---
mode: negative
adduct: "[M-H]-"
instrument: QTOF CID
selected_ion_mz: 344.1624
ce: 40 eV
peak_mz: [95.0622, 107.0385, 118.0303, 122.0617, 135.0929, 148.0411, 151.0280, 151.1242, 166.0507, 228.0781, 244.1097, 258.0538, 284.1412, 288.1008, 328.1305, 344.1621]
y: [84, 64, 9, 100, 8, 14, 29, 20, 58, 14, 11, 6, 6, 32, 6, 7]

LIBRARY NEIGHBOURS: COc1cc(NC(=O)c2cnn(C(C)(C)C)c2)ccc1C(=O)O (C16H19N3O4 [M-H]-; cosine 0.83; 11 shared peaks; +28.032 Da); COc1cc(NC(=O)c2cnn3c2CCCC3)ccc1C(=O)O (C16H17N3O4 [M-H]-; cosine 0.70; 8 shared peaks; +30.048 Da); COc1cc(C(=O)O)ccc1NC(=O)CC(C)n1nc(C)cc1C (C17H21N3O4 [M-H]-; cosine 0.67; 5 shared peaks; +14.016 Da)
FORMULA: C18H23N3O4
FRAGMENTS: 122.0617 C7H8NO-, 107.0385 C6H5NO-, 95.0622 C5H7N2-
GROUPS: carboxylic acid, amide, methoxy, benzene ring, pyrazole
SMILES: CCc1c(C(=O)Nc2ccc(C(=O)O)c(OC)c2)cnn1C(C)(C)C
